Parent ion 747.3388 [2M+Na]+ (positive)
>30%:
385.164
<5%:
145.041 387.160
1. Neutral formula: C21H22N4O2
2. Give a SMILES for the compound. c1cc(CC)ccc1C(=O)N1CCN(C(=O)c2cnn3ccccc23)CC1
3. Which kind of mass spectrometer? Bruker timsTOF Pro 2
4. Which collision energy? 60 eV
5. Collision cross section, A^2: 273.4
